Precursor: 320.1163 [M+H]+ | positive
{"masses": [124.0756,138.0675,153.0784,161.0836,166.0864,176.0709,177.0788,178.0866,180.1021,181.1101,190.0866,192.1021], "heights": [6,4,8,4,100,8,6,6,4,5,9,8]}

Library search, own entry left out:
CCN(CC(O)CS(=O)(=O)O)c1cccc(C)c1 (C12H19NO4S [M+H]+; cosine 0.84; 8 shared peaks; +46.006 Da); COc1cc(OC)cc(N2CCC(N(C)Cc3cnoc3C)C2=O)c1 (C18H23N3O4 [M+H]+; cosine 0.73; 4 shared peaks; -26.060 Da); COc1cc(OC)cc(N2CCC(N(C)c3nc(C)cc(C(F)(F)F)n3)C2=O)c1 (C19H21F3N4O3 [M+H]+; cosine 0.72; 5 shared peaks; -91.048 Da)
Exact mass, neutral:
319.1090
Possible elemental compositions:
C13H21NO6S (+0.2 ppm), C11H15F2N5O4 (-0.6 ppm), C13H22Cl2F3N (+2.8 ppm), C14H17N5O2S (-4.0 ppm), C15H23Cl2NO2 (-4.9 ppm); 26 CHNOPSFCl formulas within 5 ppm
Give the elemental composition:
C13H21NO6S
Which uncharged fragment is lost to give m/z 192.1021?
C2H8O4S
Chemotaxonomic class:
Methoxybenzenes
Canonical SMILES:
CCN(CC(O)CS(=O)(=O)O)c1cc(OC)cc(OC)c1
State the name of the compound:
DAOS
Instrument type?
Orbitrap ID-X
CE:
60% (normalized)
